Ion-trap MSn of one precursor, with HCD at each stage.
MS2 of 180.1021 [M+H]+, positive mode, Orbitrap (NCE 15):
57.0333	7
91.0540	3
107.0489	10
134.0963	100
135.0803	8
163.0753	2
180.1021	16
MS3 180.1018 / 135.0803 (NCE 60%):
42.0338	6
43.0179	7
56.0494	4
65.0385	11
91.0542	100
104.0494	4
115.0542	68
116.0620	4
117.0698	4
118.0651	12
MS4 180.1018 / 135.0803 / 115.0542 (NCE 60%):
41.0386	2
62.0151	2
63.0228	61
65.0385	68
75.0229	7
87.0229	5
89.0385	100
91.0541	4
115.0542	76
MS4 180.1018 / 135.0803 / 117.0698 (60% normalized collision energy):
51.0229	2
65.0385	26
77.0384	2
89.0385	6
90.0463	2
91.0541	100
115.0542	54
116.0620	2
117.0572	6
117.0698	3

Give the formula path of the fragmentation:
C10H14NO2+, minus CH3NO gives C9H11O+, minus H4O gives C9H7+
C10H14NO2+, minus CH3NO gives C9H11O+, minus H2O gives C9H9+
{"formula": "C10H13NO2", "class": "Phenylpropanoic acids", "smiles": "CC(c1ccccc1)C(N)C(=O)O"}
